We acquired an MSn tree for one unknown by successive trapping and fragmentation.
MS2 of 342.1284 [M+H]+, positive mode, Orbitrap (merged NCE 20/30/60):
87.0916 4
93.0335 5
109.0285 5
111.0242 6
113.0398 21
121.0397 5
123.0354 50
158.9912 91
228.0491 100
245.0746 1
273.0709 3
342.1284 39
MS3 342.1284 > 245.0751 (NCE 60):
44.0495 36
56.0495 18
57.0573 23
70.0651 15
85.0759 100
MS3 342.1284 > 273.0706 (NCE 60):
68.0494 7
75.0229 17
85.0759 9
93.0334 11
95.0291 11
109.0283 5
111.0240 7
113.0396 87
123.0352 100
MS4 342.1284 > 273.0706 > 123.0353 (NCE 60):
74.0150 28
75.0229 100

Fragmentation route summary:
C15H21FN3O3S+ -(C5H7NO)-> C10H14FN2O2S+
C15H21FN3O3S+ -(C4H7N)-> C11H14FN2O3S+
Molecular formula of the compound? C15H20FN3O3S. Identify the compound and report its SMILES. N1CCN(C(=O)C2CCCN2S(=O)(=O)c2ccccc2F)CC1.
